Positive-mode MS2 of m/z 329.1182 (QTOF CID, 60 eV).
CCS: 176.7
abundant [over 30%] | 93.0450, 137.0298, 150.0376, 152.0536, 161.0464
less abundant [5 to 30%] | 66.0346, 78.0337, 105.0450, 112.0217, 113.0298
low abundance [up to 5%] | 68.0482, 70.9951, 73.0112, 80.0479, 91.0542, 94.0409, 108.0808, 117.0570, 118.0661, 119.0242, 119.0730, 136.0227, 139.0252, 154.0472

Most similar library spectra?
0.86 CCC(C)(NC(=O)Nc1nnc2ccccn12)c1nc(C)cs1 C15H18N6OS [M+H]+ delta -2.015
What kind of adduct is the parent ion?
[M+H]+
Calc. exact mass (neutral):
328.1106
Candidate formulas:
C16H22Cl2N2O (0.0 ppm), C15H16N6OS (+0.9 ppm), C20H13FN4 (-4.6 ppm), C16H21ClO5 (+9.7 ppm); 64 CHNOPSFCl formulas within 10 ppm
Which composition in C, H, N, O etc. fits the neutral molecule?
C15H16N6OS
Precursor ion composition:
C15H17N6OS+
Major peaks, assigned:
161.0464 C7H5N4O+, 137.0298 C7H7NS+, 93.0450 C5H5N2+
What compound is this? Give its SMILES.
Cc1csc(C(NC(=O)Nc2nnc3ccccn23)C2CC2)n1
